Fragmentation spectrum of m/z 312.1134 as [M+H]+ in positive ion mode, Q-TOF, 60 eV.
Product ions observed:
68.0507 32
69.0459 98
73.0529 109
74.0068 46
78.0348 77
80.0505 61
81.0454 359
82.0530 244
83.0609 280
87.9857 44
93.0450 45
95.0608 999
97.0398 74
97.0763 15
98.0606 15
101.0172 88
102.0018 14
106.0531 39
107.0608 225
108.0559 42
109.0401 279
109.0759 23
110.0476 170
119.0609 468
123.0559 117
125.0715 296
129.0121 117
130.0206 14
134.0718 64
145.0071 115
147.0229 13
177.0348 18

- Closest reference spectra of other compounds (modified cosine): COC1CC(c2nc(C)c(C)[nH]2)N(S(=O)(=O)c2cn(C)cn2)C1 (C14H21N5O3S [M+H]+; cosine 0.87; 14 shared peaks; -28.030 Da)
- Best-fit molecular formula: C12H17N5O3S
- Annotation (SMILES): COC1CC(c2ncc[nH]2)N(S(=O)(=O)c2cn(C)cn2)C1
